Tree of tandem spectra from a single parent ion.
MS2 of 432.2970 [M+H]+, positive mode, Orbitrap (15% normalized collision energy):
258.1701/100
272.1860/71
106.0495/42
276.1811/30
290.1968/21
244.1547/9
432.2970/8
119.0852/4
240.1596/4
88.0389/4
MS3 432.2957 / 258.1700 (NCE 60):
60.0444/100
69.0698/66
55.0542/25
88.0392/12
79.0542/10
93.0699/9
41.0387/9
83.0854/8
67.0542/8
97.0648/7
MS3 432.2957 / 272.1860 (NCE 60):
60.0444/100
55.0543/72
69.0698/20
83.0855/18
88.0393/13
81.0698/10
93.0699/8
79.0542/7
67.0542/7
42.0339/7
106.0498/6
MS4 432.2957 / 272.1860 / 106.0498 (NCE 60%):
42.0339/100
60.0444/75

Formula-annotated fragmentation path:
C22H42NO7+, minus C9H18O3 gives C13H24NO4+
C22H42NO7+, minus C8H16O3 gives C14H26NO4+, minus C11H18O gives C3H8NO3+
What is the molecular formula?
C22H41NO7
Which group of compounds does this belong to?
Carboxylic acids and derivatives / Amino acids, peptides, and analogues
Inferred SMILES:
CCC(C)CCC(O)CC(=O)OC(CCCCC(C)C)CC(=O)NC(CO)C(=O)O
